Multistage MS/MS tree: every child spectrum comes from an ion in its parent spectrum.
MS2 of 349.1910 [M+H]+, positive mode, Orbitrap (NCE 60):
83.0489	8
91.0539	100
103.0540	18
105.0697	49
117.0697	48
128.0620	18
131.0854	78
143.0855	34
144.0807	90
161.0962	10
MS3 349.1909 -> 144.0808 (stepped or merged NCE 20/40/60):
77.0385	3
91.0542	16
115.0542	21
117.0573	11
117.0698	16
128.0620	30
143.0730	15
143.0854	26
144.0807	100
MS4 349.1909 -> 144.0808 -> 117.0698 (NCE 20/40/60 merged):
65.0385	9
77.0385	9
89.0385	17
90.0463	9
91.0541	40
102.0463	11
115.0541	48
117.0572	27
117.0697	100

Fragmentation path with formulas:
C22H25N2O2+ -(C12H15NO2)-> C10H10N+ -(CHN)-> C9H9+
{"formula": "C22H24N2O2", "smiles": "O=C(NCCc1c[nH]c2ccccc12)C1(c2ccccc2)CCOCC1"}
